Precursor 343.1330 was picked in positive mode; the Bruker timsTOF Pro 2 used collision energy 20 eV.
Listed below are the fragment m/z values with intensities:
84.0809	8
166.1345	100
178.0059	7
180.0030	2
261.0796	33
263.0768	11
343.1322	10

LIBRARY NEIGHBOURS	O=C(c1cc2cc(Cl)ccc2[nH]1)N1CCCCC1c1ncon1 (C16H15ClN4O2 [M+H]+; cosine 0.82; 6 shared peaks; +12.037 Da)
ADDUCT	[M+H]+
NEUTRAL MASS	342.1247
FORMULA	C18H19ClN4O
FRAGMENTS	261.0796 C14H14ClN2O+, 178.0059 C9H5ClNO+, 166.1345 C9H16N3+, 84.0809 C5H10N+
RDBE	11
SMILES	Cc1cnn(CC2CCCN2C(=O)c2c[nH]c3cc(Cl)ccc23)c1
